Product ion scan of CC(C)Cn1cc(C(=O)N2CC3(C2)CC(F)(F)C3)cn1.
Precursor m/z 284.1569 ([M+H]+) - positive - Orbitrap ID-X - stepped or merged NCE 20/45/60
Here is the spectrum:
57.070 4
95.024 100
97.045 10
151.086 30
158.060 2
284.157 85
